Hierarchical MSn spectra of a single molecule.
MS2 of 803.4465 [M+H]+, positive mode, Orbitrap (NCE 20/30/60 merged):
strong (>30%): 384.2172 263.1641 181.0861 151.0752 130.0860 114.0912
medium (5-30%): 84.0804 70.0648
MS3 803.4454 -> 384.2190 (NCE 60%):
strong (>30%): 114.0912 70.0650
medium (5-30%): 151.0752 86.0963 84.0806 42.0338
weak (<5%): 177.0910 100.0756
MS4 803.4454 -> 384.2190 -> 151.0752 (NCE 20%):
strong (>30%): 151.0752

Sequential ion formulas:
C46H63N2O10+ -(C23H33NO6)-> C23H30NO4+ -(C14H19NO2)-> C9H11O2+
Q: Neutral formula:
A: C46H62N2O10
Q: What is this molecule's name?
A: SAFit2
Q: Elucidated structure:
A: COc1ccc(CCC(OC(=O)C2CCCCN2C(=O)C(c2cc(OC)c(OC)c(OC)c2)C2CCCCC2)c2cccc(OCCN3CCOCC3)c2)cc1OC
